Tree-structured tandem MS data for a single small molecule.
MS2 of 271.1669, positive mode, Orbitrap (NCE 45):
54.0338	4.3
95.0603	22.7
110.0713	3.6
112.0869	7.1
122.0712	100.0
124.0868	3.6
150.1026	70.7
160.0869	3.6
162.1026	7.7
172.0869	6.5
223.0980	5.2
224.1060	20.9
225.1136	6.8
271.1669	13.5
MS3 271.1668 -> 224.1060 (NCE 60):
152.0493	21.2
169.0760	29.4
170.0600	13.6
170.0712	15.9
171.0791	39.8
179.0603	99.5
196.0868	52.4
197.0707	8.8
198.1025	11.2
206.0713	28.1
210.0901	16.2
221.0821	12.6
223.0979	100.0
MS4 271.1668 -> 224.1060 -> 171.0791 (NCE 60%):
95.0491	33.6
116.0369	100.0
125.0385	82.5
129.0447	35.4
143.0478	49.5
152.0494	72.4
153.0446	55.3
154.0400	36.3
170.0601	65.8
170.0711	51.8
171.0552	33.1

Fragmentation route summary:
C14H19N6+ -(CH7N2)-> C13H12N4+ -(C3H3N)-> C10H9N3+
So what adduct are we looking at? [M+H]+. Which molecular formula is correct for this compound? C14H18N6. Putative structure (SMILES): Cn1nc(N)c2c1CN(c1ncnc3c1CCCC3)C2.
